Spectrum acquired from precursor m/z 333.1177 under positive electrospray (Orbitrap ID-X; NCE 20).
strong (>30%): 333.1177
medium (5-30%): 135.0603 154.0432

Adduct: [M+H]+
Neutral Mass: 332.1107
Candidate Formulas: C16H17FN4OS (-0.9 ppm), C10H25ClN4O2S2 (-1.0 ppm), C15H24O4S2 (-3.5 ppm); 37 CHNOPSFCl formulas within 5 ppm
Formula: C16H17FN4OS
Fragments: 154.0432 C6H8N3S+; 135.0603 C9H8F+
Groups: amide; benzene ring; aryl fluoride
Smiles: Cc1nnc(N2CC(NC(=O)C3(c4ccc(F)cc4)CC3)C2)s1
